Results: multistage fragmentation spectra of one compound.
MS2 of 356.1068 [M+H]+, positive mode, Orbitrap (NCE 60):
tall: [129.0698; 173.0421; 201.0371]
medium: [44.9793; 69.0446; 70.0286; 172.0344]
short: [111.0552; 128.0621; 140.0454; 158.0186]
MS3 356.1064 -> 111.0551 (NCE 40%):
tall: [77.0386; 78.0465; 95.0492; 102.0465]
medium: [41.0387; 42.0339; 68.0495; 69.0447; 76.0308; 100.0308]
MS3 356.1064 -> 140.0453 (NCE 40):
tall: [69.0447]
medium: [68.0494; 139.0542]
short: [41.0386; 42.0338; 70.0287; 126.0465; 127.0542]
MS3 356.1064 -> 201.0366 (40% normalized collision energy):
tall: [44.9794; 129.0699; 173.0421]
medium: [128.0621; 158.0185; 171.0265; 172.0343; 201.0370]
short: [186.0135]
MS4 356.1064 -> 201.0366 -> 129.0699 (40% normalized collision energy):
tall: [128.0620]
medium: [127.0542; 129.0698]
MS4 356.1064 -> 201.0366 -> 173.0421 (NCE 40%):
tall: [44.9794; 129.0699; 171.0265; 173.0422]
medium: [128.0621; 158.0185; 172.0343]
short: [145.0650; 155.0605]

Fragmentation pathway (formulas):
C18H18N3O3S+ -(C13H11NO2S)-> C5H7N2O+
C18H18N3O3S+ -(C13H12OS)-> C5H6N3O2+
C18H18N3O3S+ -(C6H9N3O2)-> C12H9OS+ -(CO)-> C11H9S+
Q: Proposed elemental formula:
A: C18H17N3O3S
Q: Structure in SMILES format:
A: c1(C)ccc(-c2ccsc2C(=O)N2CCN3C(=O)NC(=O)C3C2)cc1
